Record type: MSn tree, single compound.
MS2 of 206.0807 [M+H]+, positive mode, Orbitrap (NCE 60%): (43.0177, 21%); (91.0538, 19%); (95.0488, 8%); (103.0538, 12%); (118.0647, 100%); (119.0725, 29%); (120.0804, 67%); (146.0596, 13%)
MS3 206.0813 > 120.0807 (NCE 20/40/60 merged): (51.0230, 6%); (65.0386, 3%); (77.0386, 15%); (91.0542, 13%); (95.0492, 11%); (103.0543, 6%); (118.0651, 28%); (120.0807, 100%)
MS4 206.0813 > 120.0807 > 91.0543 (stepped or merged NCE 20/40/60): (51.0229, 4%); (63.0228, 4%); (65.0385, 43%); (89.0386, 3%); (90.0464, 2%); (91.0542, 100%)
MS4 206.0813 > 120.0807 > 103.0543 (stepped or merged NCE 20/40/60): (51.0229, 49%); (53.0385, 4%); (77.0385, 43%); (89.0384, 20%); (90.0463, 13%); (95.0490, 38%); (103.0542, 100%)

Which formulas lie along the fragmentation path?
C11H12NO3+ -(C3H2O3)-> C8H10N+ -(CH3N)-> C7H7+
C11H12NO3+ -(C3H2O3)-> C8H10N+ -(H3N)-> C8H7+
FORMULA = C11H11NO3
NAME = 1-acetylindoline-5-carboxylic acid
SMILES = CC(=O)N1CCc2cc(C(=O)O)ccc21
